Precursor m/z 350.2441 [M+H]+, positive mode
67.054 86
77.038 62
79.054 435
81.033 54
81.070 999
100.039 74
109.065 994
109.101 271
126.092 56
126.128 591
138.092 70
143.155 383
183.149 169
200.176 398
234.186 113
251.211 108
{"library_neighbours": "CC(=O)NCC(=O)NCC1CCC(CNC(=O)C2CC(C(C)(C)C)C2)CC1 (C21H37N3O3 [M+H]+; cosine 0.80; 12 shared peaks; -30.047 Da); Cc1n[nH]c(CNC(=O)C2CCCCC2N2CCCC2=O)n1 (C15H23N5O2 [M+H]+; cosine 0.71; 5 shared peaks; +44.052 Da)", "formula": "C19H31N3O3", "smiles": "CC(=O)NCC(=O)NCC1CCC(CNC(=O)C2CC23CCC3)CC1", "name": "N-{[(1r,4r)-4-[(2-acetamidoacetamido)methyl]cyclohexyl]methyl}spiro[2.3]hexane-1-carboxamide", "instrument": "Bruker timsTOF Pro 2", "collision_energy": "40 eV", "ccs": "184.2"}
